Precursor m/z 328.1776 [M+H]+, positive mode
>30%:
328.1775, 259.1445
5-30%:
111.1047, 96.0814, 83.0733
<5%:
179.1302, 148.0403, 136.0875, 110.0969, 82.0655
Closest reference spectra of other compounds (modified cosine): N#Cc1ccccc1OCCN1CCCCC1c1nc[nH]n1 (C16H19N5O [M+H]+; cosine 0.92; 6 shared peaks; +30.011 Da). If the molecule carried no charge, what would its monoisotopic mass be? 327.1695. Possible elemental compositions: C17H21N5O2 (+2.4 ppm), C12H22ClN9 (+5.1 ppm), C16H25NO6 (+6.5 ppm), C12H19F2N9 (-8.6 ppm); 31 CHNOPSFCl formulas within 10 ppm. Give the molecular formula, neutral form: C17H21N5O2. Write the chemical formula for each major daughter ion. 259.1445 C15H19N2O2+; 111.1047 C7H13N+; 83.0733 C5H9N+. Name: 3-methoxy-4-{2-[2-(1H-1,2,4-triazol-3-yl)piperidin-1-yl]ethoxy}benzonitrile. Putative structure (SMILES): c1(OC)cc(C#N)ccc1OCCN1CCCCC1c1nc[nH]n1. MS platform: Bruker timsTOF Pro 2. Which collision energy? 20/40/60 eV combined. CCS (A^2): 177.8.
